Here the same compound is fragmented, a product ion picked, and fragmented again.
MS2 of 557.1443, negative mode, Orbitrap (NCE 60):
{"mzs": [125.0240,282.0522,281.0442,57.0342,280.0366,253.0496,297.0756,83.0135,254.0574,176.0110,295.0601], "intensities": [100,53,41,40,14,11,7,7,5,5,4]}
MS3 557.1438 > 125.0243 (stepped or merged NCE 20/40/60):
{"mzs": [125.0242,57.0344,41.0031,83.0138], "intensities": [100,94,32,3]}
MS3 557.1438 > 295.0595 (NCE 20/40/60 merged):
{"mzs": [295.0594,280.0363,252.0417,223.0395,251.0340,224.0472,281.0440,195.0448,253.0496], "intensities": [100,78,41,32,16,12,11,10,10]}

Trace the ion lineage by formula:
C31H25O10- -(C25H20O7)-> C6H5O3-
C31H25O10- -(C14H14O5)-> C17H11O5-
Adduct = [M-H]-
Formula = C31H26O10
Class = Phenylpropanoids and polyketides > Isoflavonoids > Pyranoisoflavonoids
Smiles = COc1ccc(C2Oc3cc(O)cc(O)c3C(=O)C2c2c(O)cc3c(c2O)CC(O)C(c2ccc(O)cc2)O3)cc1
